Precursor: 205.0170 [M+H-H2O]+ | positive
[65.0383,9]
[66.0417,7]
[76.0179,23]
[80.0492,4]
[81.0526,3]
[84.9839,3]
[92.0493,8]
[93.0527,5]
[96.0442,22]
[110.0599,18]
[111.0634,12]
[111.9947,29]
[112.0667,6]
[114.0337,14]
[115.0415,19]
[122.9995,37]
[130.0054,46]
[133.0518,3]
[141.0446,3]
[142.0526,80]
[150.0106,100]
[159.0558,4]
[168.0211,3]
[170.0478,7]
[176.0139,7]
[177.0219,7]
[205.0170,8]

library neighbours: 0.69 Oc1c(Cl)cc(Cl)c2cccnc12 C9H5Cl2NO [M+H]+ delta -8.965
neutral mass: 222.0196
candidate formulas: C5H10ClF3N2S (-1.1 ppm), C6H8FN2O4P (-1.3 ppm), C10H7ClN2O2 (+3.1 ppm), C9H7N2O3P (+3.9 ppm); 9 CHNOPSFCl formulas within 5 ppm
formula: C10H7ClN2O2
fragments: 176.0139 C9H5ClN2+; 142.0526 C9H6N2+; 111.9947 C5H3ClN+; 96.0442 C5H6NO+; 76.0179 C5H2N+
rdbe: 8
groups: carboxylic acid; pyridine; aryl chloride
smiles: O=C(O)c1cccn1-c1ncccc1Cl
instrument: Orbitrap ID-X
collision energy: NCE 60
